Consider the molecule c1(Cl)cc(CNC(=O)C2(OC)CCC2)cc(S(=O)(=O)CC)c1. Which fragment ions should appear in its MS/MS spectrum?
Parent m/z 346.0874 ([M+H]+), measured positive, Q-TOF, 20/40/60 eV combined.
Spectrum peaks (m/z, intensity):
Large, 30-100% | 85.066 [C5H9O+]; 125.015 [C7H6Cl+]; 217.009 [C9H10ClO2S+]; 314.062 [C14H17ClNO3S+]
Medium, 5-30% | 89.039 [C7H5+]; 113.060 [C6H9O2+]; 124.008; 141.011; 142.973 [C6H4ClS+]; 188.978 [C7H6ClO2S+]
Small, 0-5% | 77.039 [C6H5+]; 99.000; 108.003; 112.008; 113.016 [C6H6Cl+]; 154.009; 221.061; 346.087 [C15H21ClNO4S+]
